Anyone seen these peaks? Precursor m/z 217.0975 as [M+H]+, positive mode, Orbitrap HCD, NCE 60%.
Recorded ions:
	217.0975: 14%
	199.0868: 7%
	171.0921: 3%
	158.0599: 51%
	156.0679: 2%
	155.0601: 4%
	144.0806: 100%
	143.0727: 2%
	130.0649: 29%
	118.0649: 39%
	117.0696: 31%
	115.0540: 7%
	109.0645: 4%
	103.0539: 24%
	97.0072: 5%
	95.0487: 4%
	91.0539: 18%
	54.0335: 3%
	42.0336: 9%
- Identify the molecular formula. C12H12N2O2
- Compound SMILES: Cc1cccc(-c2nc(C(=O)O)c(C)[nH]2)c1
